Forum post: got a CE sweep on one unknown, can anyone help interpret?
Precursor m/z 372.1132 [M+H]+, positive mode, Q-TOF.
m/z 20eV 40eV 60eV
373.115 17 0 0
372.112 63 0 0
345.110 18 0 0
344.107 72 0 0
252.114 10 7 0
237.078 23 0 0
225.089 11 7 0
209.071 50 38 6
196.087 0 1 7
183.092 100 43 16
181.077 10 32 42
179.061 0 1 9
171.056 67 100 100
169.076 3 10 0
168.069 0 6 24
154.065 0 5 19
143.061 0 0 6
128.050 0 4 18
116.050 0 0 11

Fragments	237.078 C13H9N4O+; 128.050 C9H6N+
Formula	C17H17N5O3S
Smiles	Cc1c(C(=O)NC2CCS(=O)(=O)C2)nnn1-c1cccc2ncccc12
